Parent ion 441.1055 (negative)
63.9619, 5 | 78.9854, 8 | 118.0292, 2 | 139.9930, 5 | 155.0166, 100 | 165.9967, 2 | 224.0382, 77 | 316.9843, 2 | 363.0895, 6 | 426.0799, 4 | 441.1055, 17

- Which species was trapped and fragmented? [M-H]-
- Formulas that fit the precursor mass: C30H19O2P (+1.2 ppm), C17H19FN4O9 (-1.9 ppm), C21H19FN4O4S (+3.8 ppm), C24H21F2O4P (-4.0 ppm), C11H17F3N10O4S (+4.7 ppm); 157 CHNOPSFCl formulas within 5 ppm
- Molecular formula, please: C21H19FN4O4S
- Elemental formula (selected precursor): C21H18FN4O4S-
- Which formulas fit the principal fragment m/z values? 426.0799 C20H15FN4O4S-, 224.0382 C10H10NO3S-, 155.0166 C7H7O2S-, 78.9854 CH3O2S-, 63.9619 O2S-
- Which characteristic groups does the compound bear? imide, sulfone, urea, benzene ring, pyrazole, aryl fluoride
- Putative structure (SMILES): CC1(c2ccc(S(C)(=O)=O)cc2)NC(=O)N(Cc2ccn(-c3ccccc3F)n2)C1=O
- Instrument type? Orbitrap ID-X
- Energy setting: stepped or merged NCE 20/30/60
